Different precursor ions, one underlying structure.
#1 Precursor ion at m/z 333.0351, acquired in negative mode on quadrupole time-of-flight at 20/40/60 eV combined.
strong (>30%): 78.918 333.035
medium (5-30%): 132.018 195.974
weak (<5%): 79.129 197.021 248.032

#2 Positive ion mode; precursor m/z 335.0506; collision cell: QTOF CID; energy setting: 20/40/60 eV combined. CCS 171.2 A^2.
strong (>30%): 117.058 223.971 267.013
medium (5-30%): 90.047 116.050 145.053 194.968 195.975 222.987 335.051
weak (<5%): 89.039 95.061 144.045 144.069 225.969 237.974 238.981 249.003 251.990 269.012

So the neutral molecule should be 334.0424 from 333.0351 as [M-H]-; 334.0433 from 335.0506 as [M+H]+.
Proposed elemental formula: C14H15BrN4O
Assign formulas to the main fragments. from the [M+H]+ precursor, 267.013 C11H12BrN2O+; 223.971 C9H7BrNO+; 222.987 C9H8BrN2+; 195.975 C8H7BrN+; 117.058 C8H7N+
Proposed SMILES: O=C(NCCn1cccn1)c1cc(Br)cnc1C1CC1
